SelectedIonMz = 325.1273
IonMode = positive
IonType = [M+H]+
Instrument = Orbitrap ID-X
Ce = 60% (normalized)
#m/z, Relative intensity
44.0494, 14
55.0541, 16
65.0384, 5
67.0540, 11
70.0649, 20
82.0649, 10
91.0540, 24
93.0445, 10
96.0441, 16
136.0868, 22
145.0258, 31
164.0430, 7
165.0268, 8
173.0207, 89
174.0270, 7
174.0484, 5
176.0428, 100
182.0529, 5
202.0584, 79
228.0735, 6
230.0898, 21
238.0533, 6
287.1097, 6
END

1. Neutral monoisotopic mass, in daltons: 324.1198
2. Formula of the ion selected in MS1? C15H16F3N4O+
3. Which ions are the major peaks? 230.0898 C10H11F3N3+; 202.0584 C8H7F3N3+; 176.0428 C6H5F3N3+; 136.0868 C7H10N3+; 96.0441 C5H6NO+; 70.0649 C4H8N+; 55.0541 C4H7+; 44.0494 C2H6N+
4. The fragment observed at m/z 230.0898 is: C10H11F3N3+
5. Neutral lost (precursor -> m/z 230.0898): C5H5NO
6. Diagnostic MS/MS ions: 70.0649 = pyrrolinium (proline/pyrrolidine immonium)
7. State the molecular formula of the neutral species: C15H15F3N4O
8. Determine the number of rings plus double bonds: 9
9. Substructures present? aniline nitrogen; pyridine; pyrrolidine; pyrimidine; trifluoromethyl
10. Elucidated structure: FC(F)(F)c1ccnc(N2CCC(COc3ccccn3)C2)n1
